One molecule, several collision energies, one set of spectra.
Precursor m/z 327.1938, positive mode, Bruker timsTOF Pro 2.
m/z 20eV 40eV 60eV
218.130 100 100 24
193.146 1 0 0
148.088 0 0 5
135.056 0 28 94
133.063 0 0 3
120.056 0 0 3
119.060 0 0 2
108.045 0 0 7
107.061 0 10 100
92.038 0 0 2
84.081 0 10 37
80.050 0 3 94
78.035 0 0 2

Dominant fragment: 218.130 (C12H16N3O+) at low energy, 107.061 (C6H7N2+) at high energy.
- Give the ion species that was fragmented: [M+H]+
- Product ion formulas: 218.130 C12H16N3O+, 135.056 C7H7N2O+, 107.061 C6H7N2+, 84.081 C5H10N+, 80.050 C5H6N+
- What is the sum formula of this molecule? C17H22N6O
- Translate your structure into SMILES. O=C(c1c[nH]nc1C1CC1)N1CCCC1Cn1cc(C2CC2)nn1
